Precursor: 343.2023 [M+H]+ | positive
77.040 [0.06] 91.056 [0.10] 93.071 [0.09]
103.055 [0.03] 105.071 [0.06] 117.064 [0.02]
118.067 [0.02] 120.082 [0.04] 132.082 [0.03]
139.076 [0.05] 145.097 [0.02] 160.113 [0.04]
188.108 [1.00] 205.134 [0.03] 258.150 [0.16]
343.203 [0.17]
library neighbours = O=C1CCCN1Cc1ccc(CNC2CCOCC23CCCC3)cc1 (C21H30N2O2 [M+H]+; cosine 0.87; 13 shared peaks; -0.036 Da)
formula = C20H26N2O3
groups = amide, lactam, benzene ring
smiles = O=C(NCc1ccc(CN2CCCC2=O)cc1)C1CC12CCOCC2
instrument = Bruker timsTOF Pro 2
collision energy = 20/40/60 eV combined
ccs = 174.3
